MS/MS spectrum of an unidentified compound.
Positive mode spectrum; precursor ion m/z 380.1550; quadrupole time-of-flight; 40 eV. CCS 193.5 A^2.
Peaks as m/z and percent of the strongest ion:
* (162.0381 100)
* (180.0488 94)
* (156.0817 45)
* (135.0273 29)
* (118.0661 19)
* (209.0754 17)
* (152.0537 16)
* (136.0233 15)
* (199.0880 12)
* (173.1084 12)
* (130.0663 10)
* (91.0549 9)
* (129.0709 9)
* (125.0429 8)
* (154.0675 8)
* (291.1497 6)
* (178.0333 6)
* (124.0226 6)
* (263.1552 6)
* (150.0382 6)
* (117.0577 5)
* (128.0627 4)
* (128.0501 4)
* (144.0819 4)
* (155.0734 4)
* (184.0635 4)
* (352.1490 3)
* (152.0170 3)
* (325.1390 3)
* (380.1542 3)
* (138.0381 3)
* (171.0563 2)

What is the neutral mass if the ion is [M+H]+? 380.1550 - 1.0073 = 379.1477 Da.
94 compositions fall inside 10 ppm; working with C20H21N5OS (+2.7 ppm; RDBE 13).
Assigned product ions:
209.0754 C10H13N2OS+, loss of C10H9N3
180.0488 C9H10NOS+, loss of C11H12N4
162.0381 C9H8NS+, loss of C11H14N4O
154.0675 C8H12NS+, loss of C12H10N4O
152.0537 C8H10NS+, loss of C12H12N4O
136.0233 C7H6NS+, loss of C13H16N4O
135.0273 C8H7S+, loss of C12H15N5O
Substructures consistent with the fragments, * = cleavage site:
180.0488 *C(=O)c1scnc1C1CCCC1
154.0675 *c1scnc1C1CCCC1
152.0537 *c1scnc1C1CCCC1
Spectrum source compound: O=C(c1scnc1C1CCCC1)N1CCc2c(nnn2-c2ccccc2)C1, C20H21N5OS.
